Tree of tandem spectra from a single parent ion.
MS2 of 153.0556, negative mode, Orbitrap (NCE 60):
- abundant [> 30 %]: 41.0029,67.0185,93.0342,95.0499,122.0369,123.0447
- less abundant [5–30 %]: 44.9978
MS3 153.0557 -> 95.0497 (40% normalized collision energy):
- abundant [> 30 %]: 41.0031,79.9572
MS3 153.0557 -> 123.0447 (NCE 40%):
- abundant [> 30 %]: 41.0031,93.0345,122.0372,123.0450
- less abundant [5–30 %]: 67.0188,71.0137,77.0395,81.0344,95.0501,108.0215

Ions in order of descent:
C8H9O3- -(C2H2O2)-> C6H7O-
C8H9O3- -(CH2O)-> C7H7O2-
Q: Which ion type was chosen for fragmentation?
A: [M-H]-
Q: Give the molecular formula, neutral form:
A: C8H10O3
Q: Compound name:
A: Hydroxytyrosol
Q: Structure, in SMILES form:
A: c1cc(O)c(O)cc1CCO
